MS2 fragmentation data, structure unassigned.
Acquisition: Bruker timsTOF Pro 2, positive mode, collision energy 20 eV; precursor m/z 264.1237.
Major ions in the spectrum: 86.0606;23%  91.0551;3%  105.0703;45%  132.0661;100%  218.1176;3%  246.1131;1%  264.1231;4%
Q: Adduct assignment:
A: [M+H]+
Q: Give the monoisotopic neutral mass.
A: 263.1158
Q: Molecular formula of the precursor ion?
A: C14H18NO4+
Q: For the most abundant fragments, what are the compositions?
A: 218.1176 C13H16NO2+, 132.0661 C5H10NO3+, 105.0703 C8H9+, 86.0606 C4H8NO+
Q: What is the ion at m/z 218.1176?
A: C13H16NO2+
Q: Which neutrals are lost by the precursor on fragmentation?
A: CH2O2 (formic acid (or H2O + CO)) to 218.1176
Q: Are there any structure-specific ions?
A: 91.0551 = benzyl/tropylium
Q: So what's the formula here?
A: C14H17NO4
Q: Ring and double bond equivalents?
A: 7
Q: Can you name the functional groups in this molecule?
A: carboxylic acid, amide, benzene ring, morpholine
Q: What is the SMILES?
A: O=C(O)C1COCCN1C(=O)CCc1ccccc1
